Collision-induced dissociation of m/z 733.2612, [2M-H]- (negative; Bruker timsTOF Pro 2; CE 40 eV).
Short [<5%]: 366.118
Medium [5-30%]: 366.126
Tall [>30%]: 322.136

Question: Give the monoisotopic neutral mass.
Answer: 367.1332
Question: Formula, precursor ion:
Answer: C40H35F2N6O6-
Question: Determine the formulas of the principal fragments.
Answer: 366.126 C20H17FN3O3-, 322.136 C19H17FN3O-
Question: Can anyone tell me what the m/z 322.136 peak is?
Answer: C19H17FN3O-
Question: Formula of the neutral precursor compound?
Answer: C20H18FN3O3
Question: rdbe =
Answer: 13
Question: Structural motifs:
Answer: carboxylic acid, amide, benzene ring, piperidine, imidazole, aryl fluoride
Question: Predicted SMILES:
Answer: O=C(c1cc(F)cc2[nH]cnc12)N1CCC(C(=O)O)(c2ccccc2)CC1
